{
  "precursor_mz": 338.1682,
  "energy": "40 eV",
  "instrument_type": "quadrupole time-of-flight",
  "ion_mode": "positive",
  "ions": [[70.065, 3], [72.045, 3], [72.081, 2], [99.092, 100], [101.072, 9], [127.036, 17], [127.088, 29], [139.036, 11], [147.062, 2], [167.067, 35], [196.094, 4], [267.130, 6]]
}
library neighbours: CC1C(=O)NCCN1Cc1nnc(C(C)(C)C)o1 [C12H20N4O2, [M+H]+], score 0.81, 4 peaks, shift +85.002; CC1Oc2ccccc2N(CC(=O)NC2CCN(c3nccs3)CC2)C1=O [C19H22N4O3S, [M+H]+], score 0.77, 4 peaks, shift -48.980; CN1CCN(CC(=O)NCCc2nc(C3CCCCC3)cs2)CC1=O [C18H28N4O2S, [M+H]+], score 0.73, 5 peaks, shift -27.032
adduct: [M+H]+
formula: C17H21F2N3O2
smiles: CN1CCN(CC(=O)NCC2(c3ccc(F)cc3F)CC2)CC1=O
